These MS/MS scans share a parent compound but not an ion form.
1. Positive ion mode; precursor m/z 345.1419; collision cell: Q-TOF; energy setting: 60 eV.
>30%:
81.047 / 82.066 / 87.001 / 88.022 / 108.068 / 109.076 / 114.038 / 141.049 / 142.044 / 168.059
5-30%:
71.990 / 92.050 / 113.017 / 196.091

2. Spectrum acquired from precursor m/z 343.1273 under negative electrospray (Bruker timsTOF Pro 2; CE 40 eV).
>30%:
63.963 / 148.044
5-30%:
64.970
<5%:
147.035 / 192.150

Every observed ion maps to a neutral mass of 344.1346 from 345.1419 as [M+H]+, 344.1346 from 343.1273 as [M-H]-.
formula	C14H24N4O2S2
fragments	from the [M+H]+ precursor, 168.059 C7H10N3S+, 142.044 C5H8N3S+, 141.049 C6H9N2S+, 114.038 C5H8NS+, 88.022 C3H6NS+
smiles	CCc1nsc(N2CCCC(S(=O)(=O)NC3CCCC3)C2)n1
name	N-cyclopentyl-1-(3-ethyl-1,2,4-thiadiazol-5-yl)piperidine-3-sulfonamide
